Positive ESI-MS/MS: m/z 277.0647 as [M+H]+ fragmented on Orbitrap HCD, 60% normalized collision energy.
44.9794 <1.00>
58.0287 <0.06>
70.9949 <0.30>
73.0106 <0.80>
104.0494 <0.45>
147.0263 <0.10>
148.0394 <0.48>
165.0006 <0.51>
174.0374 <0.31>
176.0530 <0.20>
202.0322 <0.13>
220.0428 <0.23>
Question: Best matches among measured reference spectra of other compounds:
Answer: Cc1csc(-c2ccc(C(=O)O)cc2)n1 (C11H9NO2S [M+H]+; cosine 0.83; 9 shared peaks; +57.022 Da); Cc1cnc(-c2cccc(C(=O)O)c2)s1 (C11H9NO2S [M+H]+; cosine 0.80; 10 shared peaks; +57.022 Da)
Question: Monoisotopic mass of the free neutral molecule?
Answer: 276.0569
Question: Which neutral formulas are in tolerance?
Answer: C11H6F2N6O (+1.1 ppm), C7H11F3N2O6 (+1.8 ppm), C13H12N2O3S (+2.0 ppm), C11H17O4PS (-4.0 ppm), C10H16ClF3OS (+4.3 ppm); 26 CHNOPSFCl formulas within 5 ppm
Question: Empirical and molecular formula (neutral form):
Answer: C13H12N2O3S
Question: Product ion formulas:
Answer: 220.0428 C11H10NO2S+; 202.0322 C11H8NOS+; 176.0530 C10H10NS+; 174.0374 C10H8NS+; 58.0287 C2H4NO+
Question: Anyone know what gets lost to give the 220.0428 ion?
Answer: C2H3NO
Question: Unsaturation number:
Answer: 9
Question: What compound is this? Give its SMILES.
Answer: CNC(=O)c1sc(-c2cccc(C(=O)O)c2)nc1C
